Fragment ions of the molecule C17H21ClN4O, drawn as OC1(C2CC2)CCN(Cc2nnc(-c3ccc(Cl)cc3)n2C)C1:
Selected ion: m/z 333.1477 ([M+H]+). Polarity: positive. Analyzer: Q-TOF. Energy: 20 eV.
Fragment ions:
{122.0972, 100.0}[C8H12N+] {140.1080, 40.3}[C8H14NO+] {206.0496, 7.0}[C10H9ClN3+] {315.1375, 71.6}[C17H20ClN4+] {333.1486, 13.2}[C17H22ClN4O+]
